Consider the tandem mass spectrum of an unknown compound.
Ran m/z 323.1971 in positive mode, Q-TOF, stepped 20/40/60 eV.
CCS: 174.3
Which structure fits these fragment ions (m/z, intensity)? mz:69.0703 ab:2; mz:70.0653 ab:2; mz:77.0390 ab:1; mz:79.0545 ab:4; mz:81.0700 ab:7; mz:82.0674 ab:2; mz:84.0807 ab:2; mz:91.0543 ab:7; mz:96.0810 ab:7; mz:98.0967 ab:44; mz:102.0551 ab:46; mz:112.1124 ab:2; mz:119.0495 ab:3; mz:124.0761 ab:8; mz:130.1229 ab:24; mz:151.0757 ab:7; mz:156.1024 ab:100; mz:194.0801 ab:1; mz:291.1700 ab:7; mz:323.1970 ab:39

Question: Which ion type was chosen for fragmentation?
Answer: [M+H]+
Question: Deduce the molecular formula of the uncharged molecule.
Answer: C17H26N2O4
Question: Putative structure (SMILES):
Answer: COc1cc(CCNC(=O)N2CCCC(OC)CC2)ccc1O
